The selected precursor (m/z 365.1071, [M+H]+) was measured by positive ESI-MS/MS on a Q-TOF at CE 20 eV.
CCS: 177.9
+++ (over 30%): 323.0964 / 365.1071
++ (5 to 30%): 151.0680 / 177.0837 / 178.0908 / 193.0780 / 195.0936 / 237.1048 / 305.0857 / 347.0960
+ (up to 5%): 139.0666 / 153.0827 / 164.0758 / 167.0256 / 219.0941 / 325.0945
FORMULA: C18H18ClFN2O3
SMILES: O=C1CCN(CC(O)COc2ccccc2Cl)c2ccc(F)cc2N1
NAME: 5-[3-(2-chlorophenoxy)-2-hydroxypropyl]-8-fluoro-2,3,4,5-tetrahydro-1H-1,5-benzodiazepin-2-one
